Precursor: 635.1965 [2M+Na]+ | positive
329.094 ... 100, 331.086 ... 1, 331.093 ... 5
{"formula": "C15H18N2O3S", "instrument": "Bruker timsTOF Pro 2", "collision_energy": "20 eV", "ccs": "266.3"}
